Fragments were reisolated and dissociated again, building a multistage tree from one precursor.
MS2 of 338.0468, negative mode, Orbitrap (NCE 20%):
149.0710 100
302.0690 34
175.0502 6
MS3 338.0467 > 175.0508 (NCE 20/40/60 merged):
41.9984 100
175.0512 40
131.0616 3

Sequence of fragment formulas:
C15H14Cl2N3O2- -(C6H7Cl2N)-> C9H7N2O2-
Adduct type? [M+Cl]-. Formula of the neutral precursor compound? C15H14ClN3O2. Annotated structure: Cc1ccccc1C(=O)NNC(=O)Nc1ccc(Cl)cc1.
